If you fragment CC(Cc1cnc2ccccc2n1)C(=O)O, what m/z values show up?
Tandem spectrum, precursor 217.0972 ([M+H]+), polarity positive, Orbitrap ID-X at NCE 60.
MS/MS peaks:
{"peakList": {"91.054": 14, "92.049": 19, "117.057": 29, "118.065": 21, "120.044": 14, "129.044": 58, "143.060": 99, "144.068": 100, "145.076": 85, "147.055": 18, "156.068": 30, "157.076": 38, "169.076": 9, "171.092": 61, "172.099": 18}}
